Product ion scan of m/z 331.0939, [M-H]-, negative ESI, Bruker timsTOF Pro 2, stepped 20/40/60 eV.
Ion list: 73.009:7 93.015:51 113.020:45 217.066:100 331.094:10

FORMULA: C14H18F2N2O3S
SMILES: CC1(CS(=O)(=O)NCCNC(=O)c2c(F)cccc2F)CC1
